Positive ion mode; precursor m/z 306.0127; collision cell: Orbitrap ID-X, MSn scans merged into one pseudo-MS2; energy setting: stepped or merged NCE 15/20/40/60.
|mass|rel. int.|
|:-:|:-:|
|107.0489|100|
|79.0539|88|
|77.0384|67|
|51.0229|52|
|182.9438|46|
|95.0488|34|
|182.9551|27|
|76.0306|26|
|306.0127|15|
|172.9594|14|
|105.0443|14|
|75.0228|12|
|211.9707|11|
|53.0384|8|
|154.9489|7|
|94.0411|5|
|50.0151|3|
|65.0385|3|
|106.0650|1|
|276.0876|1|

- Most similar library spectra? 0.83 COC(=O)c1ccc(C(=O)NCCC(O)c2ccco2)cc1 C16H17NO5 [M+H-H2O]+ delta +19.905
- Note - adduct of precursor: [M+H-H2O]+
- Top-ranked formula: C14H14BrNO3
- RDB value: 8
- Present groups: amide; alcohol; benzene ring; furan; aryl bromide
- What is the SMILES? O=C(NCCC(O)c1ccoc1)c1cccc(Br)c1
